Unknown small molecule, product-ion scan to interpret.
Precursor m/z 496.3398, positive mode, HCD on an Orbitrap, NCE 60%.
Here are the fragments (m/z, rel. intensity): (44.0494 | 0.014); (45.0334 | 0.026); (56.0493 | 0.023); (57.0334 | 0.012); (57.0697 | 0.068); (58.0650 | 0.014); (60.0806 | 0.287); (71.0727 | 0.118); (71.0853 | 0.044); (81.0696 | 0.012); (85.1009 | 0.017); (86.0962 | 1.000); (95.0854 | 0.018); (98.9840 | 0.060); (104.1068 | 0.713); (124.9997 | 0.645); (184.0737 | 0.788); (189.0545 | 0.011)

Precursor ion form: [M]+
Assigned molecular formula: C24H51NO7P+
What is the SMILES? CCCCCCCCCCCCCCCC(=O)OCC(O)COP(=O)(O)OCC[N+](C)(C)C
